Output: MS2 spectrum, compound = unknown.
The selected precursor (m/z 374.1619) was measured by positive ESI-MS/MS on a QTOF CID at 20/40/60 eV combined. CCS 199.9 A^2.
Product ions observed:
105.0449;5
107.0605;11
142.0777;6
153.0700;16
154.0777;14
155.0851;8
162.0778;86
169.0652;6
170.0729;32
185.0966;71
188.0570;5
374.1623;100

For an [M+H]+ ion, the uncharged species has mass 374.1619 - 1.0073 = 373.1546 Da.
Of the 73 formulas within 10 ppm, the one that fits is C21H19N5O2 (+2.0 ppm, RDBE 15).
So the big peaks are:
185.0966 C13H13O+, loss of C8H7N5O
162.0778 C7H8N5+, loss of C14H12O2
155.0851 C12H11+, loss of C9H9N5O2
154.0777 C12H10+, loss of C9H10N5O2
153.0700 C12H9+, loss of C9H11N5O2
Best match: COc1ccc2cc(C(C)C(=O)Nc3nnc(-c4ccccn4)[nH]3)ccc2c1 [C21H19N5O2]
